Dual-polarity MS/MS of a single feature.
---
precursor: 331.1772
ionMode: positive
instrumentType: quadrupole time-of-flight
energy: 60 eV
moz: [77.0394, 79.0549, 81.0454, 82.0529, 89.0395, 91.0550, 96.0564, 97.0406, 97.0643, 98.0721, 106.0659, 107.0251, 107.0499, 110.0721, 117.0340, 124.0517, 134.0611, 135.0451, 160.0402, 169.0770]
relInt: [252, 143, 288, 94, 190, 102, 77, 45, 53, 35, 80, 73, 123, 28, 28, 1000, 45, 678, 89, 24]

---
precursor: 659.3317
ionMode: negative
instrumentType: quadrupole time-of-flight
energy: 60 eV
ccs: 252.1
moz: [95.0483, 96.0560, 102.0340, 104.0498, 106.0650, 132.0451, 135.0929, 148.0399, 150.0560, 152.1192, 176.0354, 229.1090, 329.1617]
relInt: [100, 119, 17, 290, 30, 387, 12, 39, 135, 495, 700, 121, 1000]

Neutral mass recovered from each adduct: 330.1699 from 331.1772 as [M+H]+, 330.1695 from 659.3317 as [2M-H]-.
What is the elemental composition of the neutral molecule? C17H22N4O3. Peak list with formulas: from the [2M-H]- precursor, 329.1617 C17H21N4O3-; 176.0354 C9H6NO3-; 152.1192 C8H14N3-; 132.0451 C8H6NO-; 104.0498 C7H6N-. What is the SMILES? Cc1c(NC(=O)NCc2cccc(C(=O)O)c2)cnn1CC(C)C.
